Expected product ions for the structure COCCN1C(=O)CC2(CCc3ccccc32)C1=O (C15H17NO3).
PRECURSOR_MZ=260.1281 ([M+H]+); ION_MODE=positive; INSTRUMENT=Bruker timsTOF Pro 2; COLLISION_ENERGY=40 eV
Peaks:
strong (>30%): 115.0548 [C9H7+] 129.0703 [C10H9+] 186.0915 [C12H12NO+] 200.1072 [C13H14NO+]
medium (5-30%): 85.0524 [C4H7NO+] 128.0627 [C10H8+] 131.0864 [C10H11+] 143.0496 [C10H7O+] 156.0817 [C11H10N+] 157.0653 [C11H9O+]
weak (<5%): 74.0594 [C3H8NO+] 91.0548 [C7H7+] 117.0698 [C9H9+] 127.0544 [C10H7+] 158.0974 [C11H12N+]
Collision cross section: 156.2
